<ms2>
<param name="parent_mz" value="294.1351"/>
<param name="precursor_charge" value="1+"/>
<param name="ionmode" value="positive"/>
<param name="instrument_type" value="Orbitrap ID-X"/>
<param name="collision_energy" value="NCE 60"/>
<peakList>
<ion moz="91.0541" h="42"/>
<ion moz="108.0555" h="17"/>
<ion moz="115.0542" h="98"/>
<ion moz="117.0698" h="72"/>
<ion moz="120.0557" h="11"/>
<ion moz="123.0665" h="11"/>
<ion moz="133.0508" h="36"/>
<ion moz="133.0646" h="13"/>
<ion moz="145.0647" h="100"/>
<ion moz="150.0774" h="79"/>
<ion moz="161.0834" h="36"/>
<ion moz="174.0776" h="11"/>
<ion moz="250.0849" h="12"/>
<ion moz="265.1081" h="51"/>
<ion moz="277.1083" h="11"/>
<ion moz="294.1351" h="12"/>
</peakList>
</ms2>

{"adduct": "[M+H-H2O]+", "neutral_mass": "311.1382", "formula": "C16H17N5O2", "precursor_ion": "C16H16N5O+", "fragments": "150.0774 C6H8N5+, 145.0647 C10H9O+, 115.0542 C9H7+", "smiles": "Cn1cnc2c(NCC(O)c3ccc4c(c3)CCO4)ncnc21"}
